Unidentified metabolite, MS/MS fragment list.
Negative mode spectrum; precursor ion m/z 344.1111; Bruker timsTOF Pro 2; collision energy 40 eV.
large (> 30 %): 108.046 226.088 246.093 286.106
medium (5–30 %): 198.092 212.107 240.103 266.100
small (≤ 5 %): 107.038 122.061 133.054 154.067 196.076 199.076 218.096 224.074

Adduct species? [M-H]-
Q: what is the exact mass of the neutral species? 345.1188
Q: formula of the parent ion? C16H17F3NO4-
Annotate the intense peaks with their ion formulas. 286.106 C14H15F3NO2-; 266.100 C14H14F2NO2-; 246.093 C14H13FNO2-; 240.103 C15H14NO2-; 226.088 C14H12NO2-; 212.107 C14H14NO-; 198.092 C13H12NO-; 108.046 C6H6NO-
Which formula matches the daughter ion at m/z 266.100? C14H14F2NO2-
Precursor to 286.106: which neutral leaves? C2H2O2
Formula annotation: C16H18F3NO4
Number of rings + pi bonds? 7
Detected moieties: carboxylic acid; amide; benzene ring; trifluoromethyl
Give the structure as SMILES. O=C(O)COc1cccc(NC(=O)C2CCCCC2C(F)(F)F)c1
